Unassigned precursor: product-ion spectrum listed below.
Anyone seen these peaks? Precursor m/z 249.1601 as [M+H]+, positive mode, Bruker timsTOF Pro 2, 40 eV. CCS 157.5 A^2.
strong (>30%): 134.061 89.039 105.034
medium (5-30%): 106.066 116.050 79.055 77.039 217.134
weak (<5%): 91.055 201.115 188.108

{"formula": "C14H20N2O2", "smiles": "COCC1CCCN1C(=O)c1ccc(CN)cc1", "name": "1-{4-[2-(methoxymethyl)pyrrolidine-1-carbonyl]phenyl}methanamine"}
